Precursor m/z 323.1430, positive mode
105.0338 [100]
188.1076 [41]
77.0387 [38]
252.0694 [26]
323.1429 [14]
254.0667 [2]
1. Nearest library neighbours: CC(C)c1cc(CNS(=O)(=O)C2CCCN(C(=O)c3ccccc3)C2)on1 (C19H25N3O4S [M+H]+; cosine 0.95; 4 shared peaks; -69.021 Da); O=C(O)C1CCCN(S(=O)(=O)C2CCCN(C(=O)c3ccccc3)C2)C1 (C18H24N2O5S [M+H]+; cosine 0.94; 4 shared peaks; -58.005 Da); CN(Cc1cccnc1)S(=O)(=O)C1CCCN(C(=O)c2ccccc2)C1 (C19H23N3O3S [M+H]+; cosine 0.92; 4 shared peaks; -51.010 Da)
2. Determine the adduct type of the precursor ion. [M+H]+
3. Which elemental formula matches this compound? C16H22N2O3S
4. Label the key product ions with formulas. 252.0694 C12H14NO3S+, 188.1076 C12H14NO+, 105.0338 C7H5O+, 77.0387 C6H5+
5. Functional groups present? amide, sulfonamide, benzene ring, piperidine, pyrrolidine
6. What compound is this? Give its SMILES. O=C(c1ccccc1)N1CCCC(S(=O)(=O)N2CCCC2)C1
7. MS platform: Bruker timsTOF Pro 2
8. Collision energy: 20/40/60 eV combined
9. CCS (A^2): 169.9
